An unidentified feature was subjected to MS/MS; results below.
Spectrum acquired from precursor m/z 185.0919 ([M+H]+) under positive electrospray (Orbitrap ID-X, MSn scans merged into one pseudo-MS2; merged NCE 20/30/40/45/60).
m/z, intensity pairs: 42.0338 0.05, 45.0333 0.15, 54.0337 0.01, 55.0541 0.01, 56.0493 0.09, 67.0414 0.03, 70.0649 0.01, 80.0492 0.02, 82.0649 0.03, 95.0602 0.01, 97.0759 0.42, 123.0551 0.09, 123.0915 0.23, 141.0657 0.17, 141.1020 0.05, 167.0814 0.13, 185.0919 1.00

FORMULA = C8H12N2O3
SMILES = Cc1nn(CCO)c(C)c1C(=O)O
